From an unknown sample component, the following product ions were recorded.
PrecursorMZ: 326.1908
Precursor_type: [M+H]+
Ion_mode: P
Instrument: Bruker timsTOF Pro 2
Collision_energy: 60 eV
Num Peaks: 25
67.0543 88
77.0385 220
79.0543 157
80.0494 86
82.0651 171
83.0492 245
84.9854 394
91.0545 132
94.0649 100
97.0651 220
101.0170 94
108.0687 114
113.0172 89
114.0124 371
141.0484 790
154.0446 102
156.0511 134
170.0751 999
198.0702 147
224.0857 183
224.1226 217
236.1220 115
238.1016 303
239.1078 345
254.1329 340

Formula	C16H27N3O2S
Smiles	CCOC1CC(O)C12CCN(c1nnc(C(C)(C)C)s1)CC2
